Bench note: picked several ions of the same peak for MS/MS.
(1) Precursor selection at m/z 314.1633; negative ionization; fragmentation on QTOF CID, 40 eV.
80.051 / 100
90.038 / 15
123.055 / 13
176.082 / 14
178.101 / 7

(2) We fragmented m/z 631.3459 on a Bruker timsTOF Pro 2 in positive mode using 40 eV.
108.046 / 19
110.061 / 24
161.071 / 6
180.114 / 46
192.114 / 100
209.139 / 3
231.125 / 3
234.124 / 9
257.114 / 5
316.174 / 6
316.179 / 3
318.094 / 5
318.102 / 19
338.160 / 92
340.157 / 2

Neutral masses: 315.1706 from 314.1633 as [M-H]-; 315.1693 from 631.3459 as [2M+H]+.
Q: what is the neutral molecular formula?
C16H21N5O2
Main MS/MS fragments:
from the [M-H]- precursor, 176.082 C9H10N3O-; 123.055 C6H7N2O-; 80.051 C5H6N-
Elucidated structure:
Cc1cc[nH]c1C(=O)NCC1CC(=O)N(C)C1c1cnn(C)c1
